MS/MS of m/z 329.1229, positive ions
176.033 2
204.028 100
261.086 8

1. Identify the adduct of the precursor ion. [M+H]+
2. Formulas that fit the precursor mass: C15H19F2N2O2P (+1.2 ppm), C14H15F3N4O2 (+2.8 ppm), C11H19ClF6N2 (+4.7 ppm), C17H12N8 (-8.7 ppm), C13H23ClF2N2OS (-9.6 ppm); 59 CHNOPSFCl formulas within 10 ppm
3. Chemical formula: C14H15F3N4O2
4. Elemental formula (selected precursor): C14H16F3N4O2+
5. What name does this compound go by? N-[3-(1H-imidazol-1-yl)propyl]-6-(2,2,2-trifluoroethoxy)pyridine-3-carboxamide
6. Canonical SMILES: O=C(NCCCn1ccnc1)c1ccc(OCC(F)(F)F)nc1
7. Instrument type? Bruker timsTOF Pro 2
8. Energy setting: 40 eV
9. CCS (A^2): 179.4
